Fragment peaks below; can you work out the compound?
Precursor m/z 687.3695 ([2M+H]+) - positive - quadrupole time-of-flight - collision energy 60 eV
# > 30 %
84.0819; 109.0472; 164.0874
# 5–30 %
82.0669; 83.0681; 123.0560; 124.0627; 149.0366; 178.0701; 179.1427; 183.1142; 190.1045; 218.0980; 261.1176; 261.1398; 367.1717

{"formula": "C18H22FN5O", "smiles": "C1CC(n2cc(C(=O)N(Cc3ccccc3F)C3CC3)nn2)CCN1"}
